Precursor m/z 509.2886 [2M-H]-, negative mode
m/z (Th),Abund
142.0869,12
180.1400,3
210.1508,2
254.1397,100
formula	C13H21NO4
fragments	254.1397 C13H20NO4-, 180.1400 C11H18NO-, 142.0869 C7H12NO2-
rdbe	4
smiles	O=C(O)CC1CCN(C(=O)CC2CCCO2)CC1
instrument	Bruker timsTOF Pro 2
collision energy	20/40/60 eV combined
ccs	232.8
